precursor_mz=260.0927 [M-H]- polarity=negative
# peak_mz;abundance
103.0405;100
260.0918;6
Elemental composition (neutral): C14H15NO4. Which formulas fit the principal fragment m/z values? 103.0405 C4H7O3-. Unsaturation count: 8. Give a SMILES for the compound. CCC(O)C(=O)OCc1cc2ccccc2[nH]c1=O. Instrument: Bruker timsTOF Pro 2. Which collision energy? 20/40/60 eV combined. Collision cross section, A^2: 159.4.
